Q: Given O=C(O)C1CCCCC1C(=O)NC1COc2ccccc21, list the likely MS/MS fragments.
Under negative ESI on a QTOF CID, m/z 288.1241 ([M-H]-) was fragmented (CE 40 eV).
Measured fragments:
Product m/z	rel_int	Annotation
93.034	43	C6H5O-
106.042	5	C7H6O-
107.050	66	C7H7O-
117.034	7	C8H5O-
118.029	8	C7H4NO-
119.050	3	C8H7O-
124.077	8	C7H10NO-
126.092	21	C7H12NO-
134.061	79	C8H8NO-
152.072	100	C8H10NO2-
199.063	3	C12H9NO2-
199.112	4	C14H15O-
217.123	4	C14H17O2-
228.104	5	C14H14NO2-
242.119	8	C15H16NO2-
270.113	11	C16H16NO3-
